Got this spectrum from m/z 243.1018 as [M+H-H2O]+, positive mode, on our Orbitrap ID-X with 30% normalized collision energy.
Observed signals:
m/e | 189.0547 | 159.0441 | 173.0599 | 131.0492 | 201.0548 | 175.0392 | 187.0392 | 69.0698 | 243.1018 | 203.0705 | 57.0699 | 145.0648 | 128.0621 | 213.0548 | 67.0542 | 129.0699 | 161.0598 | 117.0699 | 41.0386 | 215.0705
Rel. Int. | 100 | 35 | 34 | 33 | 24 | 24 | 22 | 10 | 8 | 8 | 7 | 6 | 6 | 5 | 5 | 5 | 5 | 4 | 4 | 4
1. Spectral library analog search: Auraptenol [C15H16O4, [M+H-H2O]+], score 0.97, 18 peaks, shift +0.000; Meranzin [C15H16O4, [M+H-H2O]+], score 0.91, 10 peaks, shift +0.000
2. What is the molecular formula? C15H16O4
3. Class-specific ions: 69.0698 = prenyl cation
4. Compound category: Coumarins and derivatives
5. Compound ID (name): Micromarin F
6. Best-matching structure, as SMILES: COc1ccc2ccc(=O)oc2c1CC=C(C)CO
